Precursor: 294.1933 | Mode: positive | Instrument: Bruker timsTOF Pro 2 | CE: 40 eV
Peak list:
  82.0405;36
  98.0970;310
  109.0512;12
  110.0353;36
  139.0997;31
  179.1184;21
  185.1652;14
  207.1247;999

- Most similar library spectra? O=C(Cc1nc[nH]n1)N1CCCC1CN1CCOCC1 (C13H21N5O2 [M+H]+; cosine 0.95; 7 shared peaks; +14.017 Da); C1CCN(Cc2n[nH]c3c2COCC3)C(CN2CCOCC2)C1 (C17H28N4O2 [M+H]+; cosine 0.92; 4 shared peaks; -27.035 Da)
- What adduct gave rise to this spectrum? [M+H]+
- Mass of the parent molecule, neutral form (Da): 293.1852
- Formula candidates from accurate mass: C12H28N3O3P (-2.7 ppm), C14H23N5O2 (+2.9 ppm), C11H27N5O2S (-8.6 ppm), C9H21F2N9 (-9.5 ppm); 9 CHNOPSFCl formulas within 10 ppm
- Candidate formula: C14H23N5O2
- Major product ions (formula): 207.1247 C10H15N4O+; 139.0997 C6H11N4+; 110.0353 C4H4N3O+; 98.0970 C6H12N+; 82.0405 C3H4N3+
- Give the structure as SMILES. O=C(Cc1nc[nH]n1)N1CCCCC1CN1CCOCC1
